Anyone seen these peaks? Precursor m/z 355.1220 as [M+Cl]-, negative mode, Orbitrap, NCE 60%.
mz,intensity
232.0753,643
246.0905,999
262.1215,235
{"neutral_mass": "320.1525", "candidate_formulas": "C20H20N2O2 (+0.4 ppm), C14H26Cl2N4 (-2.7 ppm), C8H23F2N6O3P (-3.5 ppm), C15H20F4N2O (+4.4 ppm); 18 CHNOPSFCl formulas within 5 ppm", "formula": "C20H20N2O2", "precursor_ion": "C20H20ClN2O2-", "rdbe": "12", "smiles": "COc1cccc(-c2[nH]c3ccccc3c2C2CCC(=O)N2C)c1"}
